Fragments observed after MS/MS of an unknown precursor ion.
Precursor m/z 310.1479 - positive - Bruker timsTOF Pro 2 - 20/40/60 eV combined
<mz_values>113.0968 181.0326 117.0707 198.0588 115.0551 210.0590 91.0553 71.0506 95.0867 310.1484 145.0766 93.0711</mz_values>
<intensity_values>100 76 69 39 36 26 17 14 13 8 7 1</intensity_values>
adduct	[M+H]+
formula	C16H23NO3S
smiles	CC(NS(=O)(=O)c1ccc2c(c1)CCC2)C1CCCOC1
